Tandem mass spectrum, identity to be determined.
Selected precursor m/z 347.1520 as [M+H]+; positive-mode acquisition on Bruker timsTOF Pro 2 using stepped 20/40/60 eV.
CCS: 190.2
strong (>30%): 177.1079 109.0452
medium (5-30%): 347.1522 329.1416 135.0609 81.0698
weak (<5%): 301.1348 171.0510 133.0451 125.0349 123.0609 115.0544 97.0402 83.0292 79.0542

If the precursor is [M+H]+, then M = 347.1520 - 1.0073 = 346.1447 Da.
Even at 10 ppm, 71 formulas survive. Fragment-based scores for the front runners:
C10H19FN10OS -0.2 ppm, 100%
C14H20F2N4O4 -1.6 ppm, 100%
C17H19FN4O3 +1.7 ppm, 100%
C17H19FN4O3 or C14H20F2N4O4? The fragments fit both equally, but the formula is C17H19FN4O3 (+1.7 ppm, RDBE 10).
Fragment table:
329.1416 C17H18FN4O2+, loss of water (H2O)
177.1079 C12H14F+, loss of C5H6N4O3
135.0609 C9H8F+, loss of C8H12N4O3
109.0452 C7H6F+, loss of C10H14N4O3; fluorobenzyl
81.0698 C6H9+, loss of C11H11FN4O3
Putative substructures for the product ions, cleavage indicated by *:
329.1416 *C(=O)c1cn(CC(=O)NC(c2ccccc2F)C2CCCC2)nn1
177.1079 *C(c1ccccc1F)C1CCCC1
109.0452 *C(*)c1ccccc1F
81.0698 *C(*)C1CCCC1
ID: O=C(Cn1cc(C(=O)O)nn1)NC(c1ccccc1F)C1CCCC1  FORMULA: C17H19FN4O3
